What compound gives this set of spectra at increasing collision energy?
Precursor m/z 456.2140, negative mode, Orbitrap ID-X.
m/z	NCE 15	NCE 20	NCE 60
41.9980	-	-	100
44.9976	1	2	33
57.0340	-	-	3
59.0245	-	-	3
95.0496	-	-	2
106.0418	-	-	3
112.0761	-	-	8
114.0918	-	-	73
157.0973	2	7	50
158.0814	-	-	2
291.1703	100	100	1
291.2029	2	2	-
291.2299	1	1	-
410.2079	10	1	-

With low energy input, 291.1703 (C16H23N2O3-) is the prominent product ion; with high energy input, 41.9980 (CNO-) is.
- Adduct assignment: [M+HCOO]-
- Which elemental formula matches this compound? C23H29N3O4
- Write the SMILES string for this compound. c1(CCNC(=O)NC2CCCC(OC(=O)Nc3ccccc3)C2)ccc(OC)cc1
